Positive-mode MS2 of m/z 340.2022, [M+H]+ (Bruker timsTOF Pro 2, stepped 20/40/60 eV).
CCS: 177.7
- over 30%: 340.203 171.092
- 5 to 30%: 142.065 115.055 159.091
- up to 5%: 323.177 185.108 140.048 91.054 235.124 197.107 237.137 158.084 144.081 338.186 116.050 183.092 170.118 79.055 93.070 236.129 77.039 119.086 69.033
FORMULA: C20H25N3O2
SMILES: Cc1cc2ccccc2nc1N1CCC(C2OCCC2C(N)=O)CC1
